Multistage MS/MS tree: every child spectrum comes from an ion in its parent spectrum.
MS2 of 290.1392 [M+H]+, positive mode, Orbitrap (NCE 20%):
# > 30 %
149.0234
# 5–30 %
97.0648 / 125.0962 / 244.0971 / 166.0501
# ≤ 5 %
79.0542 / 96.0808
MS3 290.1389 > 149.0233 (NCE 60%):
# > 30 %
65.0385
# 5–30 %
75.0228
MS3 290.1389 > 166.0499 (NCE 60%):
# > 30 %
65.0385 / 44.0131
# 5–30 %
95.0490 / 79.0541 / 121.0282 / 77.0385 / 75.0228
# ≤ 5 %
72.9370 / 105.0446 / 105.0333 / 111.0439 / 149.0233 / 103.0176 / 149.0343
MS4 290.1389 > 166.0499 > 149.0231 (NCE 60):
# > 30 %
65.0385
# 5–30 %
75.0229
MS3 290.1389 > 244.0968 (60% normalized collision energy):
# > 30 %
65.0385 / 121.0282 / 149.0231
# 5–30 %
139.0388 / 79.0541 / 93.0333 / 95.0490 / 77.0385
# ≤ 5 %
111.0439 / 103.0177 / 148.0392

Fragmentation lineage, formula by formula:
C16H20NO4+ -(C8H15NO)-> C8H5O3+
C16H20NO4+ -(C8H12O)-> C8H8NO3+ -(H3N)-> C8H5O3+
C16H20NO4+ -(C2H6O)-> C14H14NO3+
FORMULA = C16H19NO4
SMILES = N(C(=O)c1cccc(C(=O)O)c1)C1CC12CC(OCC)C2
